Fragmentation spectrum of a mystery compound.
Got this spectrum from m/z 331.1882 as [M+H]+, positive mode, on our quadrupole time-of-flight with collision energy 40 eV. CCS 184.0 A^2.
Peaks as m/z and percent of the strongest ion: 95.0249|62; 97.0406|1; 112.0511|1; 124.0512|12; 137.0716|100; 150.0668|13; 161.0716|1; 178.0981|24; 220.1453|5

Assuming [M+H]+, what neutral mass results? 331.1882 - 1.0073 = 330.1809 Da.
Candidates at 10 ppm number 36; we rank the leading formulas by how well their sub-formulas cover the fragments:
C16H22N6O2 +1.5 ppm, 100%
C13H23FN6O3 -1.9 ppm, 100%
C13H26ClF3N4 +3.4 ppm, 100%
C11H23ClN10 +4.1 ppm, 100%
C15H26N2O6 +5.6 ppm, 100%
No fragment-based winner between C16H22N6O2 and C11H23ClN10; C16H22N6O2 is assigned (+1.5 ppm, RDBE 9).
Fragment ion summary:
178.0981 C9H12N3O+, loss of C7H11N3O
150.0668 C7H8N3O+, loss of C9H15N3O
137.0716 C7H9N2O+, loss of C9H14N4O
124.0512 C5H6N3O+, loss of C11H17N3O
95.0249 C4H3N2O+, loss of C12H20N4O
Which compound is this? N-[1-(3-oxo-3,4-dihydropyrazin-2-yl)piperidin-3-yl]-1-propyl-1H-pyrazole-4-carboxamide, C16H22N6O2, SMILES CCCn1cc(C(=O)NC2CCCN(c3ncc[nH]c3=O)C2)cn1.
Stereochemical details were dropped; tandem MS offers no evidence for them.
